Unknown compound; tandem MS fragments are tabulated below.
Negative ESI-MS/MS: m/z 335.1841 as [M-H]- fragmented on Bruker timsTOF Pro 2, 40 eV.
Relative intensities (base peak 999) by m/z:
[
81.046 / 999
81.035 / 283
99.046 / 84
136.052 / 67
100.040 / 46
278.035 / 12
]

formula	C15H24N6O3
smiles	CC1CN(C(=O)NCc2nnnn2C2CC2)CC2(CCOC2C)O1
